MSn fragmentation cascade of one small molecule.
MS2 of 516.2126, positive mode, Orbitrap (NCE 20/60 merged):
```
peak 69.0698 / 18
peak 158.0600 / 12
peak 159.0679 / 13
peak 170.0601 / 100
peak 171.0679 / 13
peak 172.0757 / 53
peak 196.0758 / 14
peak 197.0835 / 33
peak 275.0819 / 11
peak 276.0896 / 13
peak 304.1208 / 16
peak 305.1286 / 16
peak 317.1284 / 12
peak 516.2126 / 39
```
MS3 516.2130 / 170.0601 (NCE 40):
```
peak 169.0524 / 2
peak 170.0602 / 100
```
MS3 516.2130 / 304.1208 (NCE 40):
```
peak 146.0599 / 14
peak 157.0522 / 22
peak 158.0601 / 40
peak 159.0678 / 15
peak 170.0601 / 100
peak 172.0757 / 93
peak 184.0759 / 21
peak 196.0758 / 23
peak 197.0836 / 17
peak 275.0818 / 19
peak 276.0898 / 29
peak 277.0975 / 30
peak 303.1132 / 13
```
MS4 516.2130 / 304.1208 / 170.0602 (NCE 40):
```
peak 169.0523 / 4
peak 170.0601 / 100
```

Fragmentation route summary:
C29H30N3O6+, minus C18H22N2O5 gives C11H8NO+
C29H30N3O6+, minus C10H14NO4 gives C19H16N2O2+, minus C8H8NO gives C11H8NO+
1. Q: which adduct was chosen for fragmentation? [M]+
2. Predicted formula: C29H30N3O6+
3. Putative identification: CY2-SE
4. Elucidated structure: CCN1C(=CC=Cc2oc3ccccc3[n+]2CCCCCC(=O)ON2C(=O)CCC2=O)Oc2ccccc21
